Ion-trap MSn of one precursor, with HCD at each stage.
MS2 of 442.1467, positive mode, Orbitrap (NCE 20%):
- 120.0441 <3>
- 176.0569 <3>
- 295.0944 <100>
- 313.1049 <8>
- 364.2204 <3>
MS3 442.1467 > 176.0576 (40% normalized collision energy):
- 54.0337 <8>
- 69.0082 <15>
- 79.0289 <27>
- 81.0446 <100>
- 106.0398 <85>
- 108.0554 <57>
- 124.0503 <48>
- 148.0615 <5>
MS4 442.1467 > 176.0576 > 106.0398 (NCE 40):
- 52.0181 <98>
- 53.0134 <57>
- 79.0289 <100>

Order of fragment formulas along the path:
C19H20N7O6+ -(C12H14N2O5)-> C7H6N5O+
Adduct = [M+H]+
Formula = C19H19N7O6
Class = Amino acids, peptides, and analogues
Name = 2-((4-((2-Amino-4-Oxo-1H-Pteridin-6-Yl)Methylamino)Benzoyl)Amino)Pentanedioic Acid
Smiles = Nc1nc(=O)c2nc(CNc3ccc(C(=O)NC(CCC(=O)O)C(=O)O)cc3)cnc2[nH]1
Reported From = Arabidopsis thaliana, Angelica sinensis, Phaseolus vulgaris, Homo sapiens and others
